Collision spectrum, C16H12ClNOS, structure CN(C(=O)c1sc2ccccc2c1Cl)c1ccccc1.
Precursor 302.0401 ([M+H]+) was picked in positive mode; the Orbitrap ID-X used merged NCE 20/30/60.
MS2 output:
46.9949 5
62.0182 28
79.0540 4 C6H7+
95.0490 5
106.0649 34 C7H8N+
134.0597 71 C8H8NO+
166.9717 34 C8H4ClS+
194.9665 100 C9H4ClOS+
266.0635 4 C16H12NOS+
302.0402 95 C16H13ClNOS+
